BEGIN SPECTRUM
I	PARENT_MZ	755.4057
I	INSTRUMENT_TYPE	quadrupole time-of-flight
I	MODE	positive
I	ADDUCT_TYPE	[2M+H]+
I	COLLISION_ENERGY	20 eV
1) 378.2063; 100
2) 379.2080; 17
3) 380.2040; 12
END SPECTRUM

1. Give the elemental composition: C19H28ClN5O
2. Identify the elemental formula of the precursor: C38H57Cl2N10O2+
3. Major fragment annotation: 378.2063 C19H29ClN5O+
